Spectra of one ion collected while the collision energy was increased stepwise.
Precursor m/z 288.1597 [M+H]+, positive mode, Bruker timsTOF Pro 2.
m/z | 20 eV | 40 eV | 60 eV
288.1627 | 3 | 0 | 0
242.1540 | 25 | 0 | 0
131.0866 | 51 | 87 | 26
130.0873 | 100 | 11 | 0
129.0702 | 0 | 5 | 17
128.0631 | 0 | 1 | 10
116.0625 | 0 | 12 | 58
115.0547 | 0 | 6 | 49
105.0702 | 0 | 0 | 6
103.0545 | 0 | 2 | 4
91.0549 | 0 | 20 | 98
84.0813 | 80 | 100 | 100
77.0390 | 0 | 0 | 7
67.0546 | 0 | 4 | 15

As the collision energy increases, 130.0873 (C6H12NO2+) gives way to 84.0813 (C5H10N+) as the dominant ion.
Question: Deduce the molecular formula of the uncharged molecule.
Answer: C17H21NO3
Question: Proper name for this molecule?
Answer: 1-[2-(3-cyclopropylphenyl)acetamido]cyclopentane-1-carboxylic acid
Question: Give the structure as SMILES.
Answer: O=C(Cc1cccc(C2CC2)c1)NC1(C(=O)O)CCCC1
